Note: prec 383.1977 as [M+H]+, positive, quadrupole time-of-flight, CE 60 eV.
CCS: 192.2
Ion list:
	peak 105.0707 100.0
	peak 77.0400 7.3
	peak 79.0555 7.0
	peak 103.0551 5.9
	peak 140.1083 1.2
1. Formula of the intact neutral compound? C22H26N2O4
2. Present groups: carboxylic acid, amide, benzene ring, pyridine, piperidine
3. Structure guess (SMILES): c1c(C)cccc1Cn1cccc(C(=O)N2CCCCC2CCC(=O)O)c1=O
